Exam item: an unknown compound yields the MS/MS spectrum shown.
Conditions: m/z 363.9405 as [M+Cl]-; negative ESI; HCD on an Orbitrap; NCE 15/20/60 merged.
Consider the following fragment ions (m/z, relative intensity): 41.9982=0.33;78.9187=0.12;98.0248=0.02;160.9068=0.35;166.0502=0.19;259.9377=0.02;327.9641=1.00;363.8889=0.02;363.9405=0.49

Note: [M+Cl]- assumed; M = 363.9405 - 34.9694 = 328.9711 Da.
Elemental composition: C12H12BrNO3S, -3.1 ppm, RDBE 7.
Going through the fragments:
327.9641 C12H11BrNO3S-, loss of hydrogen chloride (ClH)
166.0502 C8H8NO3-, loss of C4H4BrClS
160.9068 C4H2BrS-, loss of C8H10ClNO3
78.9187 Br-, loss of C12H12ClNO3S; bromide
41.9982 CNO-, loss of C11H12BrClO2S; cyanate
Candidate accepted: O=C(NCC(C)(O)c1ccco1)c1cc(Br)cs1, C12H12BrNO3S.
